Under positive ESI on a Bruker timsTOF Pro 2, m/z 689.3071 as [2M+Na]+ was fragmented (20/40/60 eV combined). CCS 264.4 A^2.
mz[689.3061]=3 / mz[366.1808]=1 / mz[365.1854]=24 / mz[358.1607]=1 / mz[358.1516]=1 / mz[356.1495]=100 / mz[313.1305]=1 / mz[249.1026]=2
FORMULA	C16H20FN5O2
FRAGMENTS	356.1495 C16H20FN5NaO2+
SMILES	CC(C)n1nnnc1-c1ccc(NC(=O)C2CCCOC2)cc1F
